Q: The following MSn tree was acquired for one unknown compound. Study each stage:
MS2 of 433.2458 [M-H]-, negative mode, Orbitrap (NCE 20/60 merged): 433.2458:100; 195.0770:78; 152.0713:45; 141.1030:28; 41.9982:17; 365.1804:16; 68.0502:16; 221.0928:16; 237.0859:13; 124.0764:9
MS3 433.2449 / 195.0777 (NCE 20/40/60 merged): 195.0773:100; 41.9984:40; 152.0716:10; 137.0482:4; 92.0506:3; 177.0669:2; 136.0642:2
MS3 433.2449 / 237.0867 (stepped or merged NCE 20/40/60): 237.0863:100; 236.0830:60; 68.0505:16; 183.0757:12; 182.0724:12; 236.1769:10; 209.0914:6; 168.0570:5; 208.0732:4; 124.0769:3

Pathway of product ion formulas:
C22H33N4O5-, minus C13H22N2O2 gives C9H11N2O3-
Formula: C22H34N4O5
Smiles: C1CC(CC(=O)NCCN2CCOCC2)CCN1C(=O)c1[nH]c(C)c(C(=O)OC)c1C
